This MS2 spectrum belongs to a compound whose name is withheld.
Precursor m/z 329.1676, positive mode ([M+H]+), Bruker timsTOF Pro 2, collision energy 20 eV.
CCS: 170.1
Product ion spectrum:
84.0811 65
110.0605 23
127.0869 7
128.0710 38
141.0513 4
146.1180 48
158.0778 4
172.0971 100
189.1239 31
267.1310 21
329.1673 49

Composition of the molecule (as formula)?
C16H22F2N2O3
Write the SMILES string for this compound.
c1cc(F)c(F)c(C(C)NC(=O)N2CCCC(OCCO)C2)c1
